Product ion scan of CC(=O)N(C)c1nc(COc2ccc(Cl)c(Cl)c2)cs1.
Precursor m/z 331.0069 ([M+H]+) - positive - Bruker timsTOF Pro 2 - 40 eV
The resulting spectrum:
83.061 170
86.006 36 C3H4NS+
100.022 130 C4H6NS+
127.033 999 C5H7N2S+
128.017 305 C5H6NOS+
129.025 64
169.043 77 C7H9N2OS+
